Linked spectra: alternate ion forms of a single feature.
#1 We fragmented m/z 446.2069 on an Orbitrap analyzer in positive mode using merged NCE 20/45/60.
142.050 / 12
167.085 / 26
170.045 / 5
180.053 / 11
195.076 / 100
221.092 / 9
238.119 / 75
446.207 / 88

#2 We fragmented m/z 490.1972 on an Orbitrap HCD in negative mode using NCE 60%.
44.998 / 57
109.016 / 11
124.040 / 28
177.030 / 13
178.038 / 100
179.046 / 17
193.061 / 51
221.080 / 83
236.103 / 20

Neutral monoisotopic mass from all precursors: 445.1996 from 446.2069 as [M+H]+, 445.1990 from 490.1972 as [M+HCOO]-.
Top-ranked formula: C26H27N3O4
Give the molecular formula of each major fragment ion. from the [M+H]+ precursor, 238.119 C11H16N3O3+, 221.092 C11H13N2O3+, 195.076 C9H11N2O3+, 180.053 C8H8N2O3+, 167.085 C13H11+
Propose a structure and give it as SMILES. COc1cn2c(cc1=O)C(=O)N(CCNC(=O)CC(c1ccccc1)c1ccccc1)CC2
